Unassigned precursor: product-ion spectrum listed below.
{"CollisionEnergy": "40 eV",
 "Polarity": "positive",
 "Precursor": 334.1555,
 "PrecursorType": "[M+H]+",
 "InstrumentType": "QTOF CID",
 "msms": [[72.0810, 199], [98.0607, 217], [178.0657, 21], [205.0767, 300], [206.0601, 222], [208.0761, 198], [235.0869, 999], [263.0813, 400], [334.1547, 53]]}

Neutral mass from [M+H]+: 334.1555 - 1.0073 = 333.1482 Da.
Q: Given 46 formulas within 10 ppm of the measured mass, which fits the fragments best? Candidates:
C20H19N3O2 +1.5 ppm, 100%
C12H20F5N3O2 +2.0 ppm, 100%
C10H17F2N9O2 +2.7 ppm, 100%
C12H23N5O4S +3.4 ppm, 100%
Parsimony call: C20H19N3O2 (+1.5 ppm, RDBE 13) beats C12H20F5N3O2, which covers the fragments equally but needs more heteroatom kinds.
The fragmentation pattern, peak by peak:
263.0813 C16H11N2O2+, loss of pyrrolidine (C4H9N)
235.0869 C15H11N2O+, loss of C5H9NO
206.0601 C14H8NO+, loss of C6H12N2O
205.0767 C14H9N2+, loss of C6H11NO2
98.0607 C5H8NO+, loss of C15H12N2O
72.0810 C4H10N+, loss of C16H10N2O2
Portions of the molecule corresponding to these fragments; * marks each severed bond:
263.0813 *C(=O)Cc1nc2ccc(-c3ccccc3)cc2c(=O)[nH]1
235.0869 *Cc1nc2ccc(-c3ccccc3)cc2c(=O)[nH]1
98.0607 *C(=O)N1CCCC1
72.0810 *N1CCCC1
Structure: O=C(Cc1nc2ccc(-c3ccccc3)cc2c(=O)[nH]1)N1CCCC1 (C20H19N3O2).
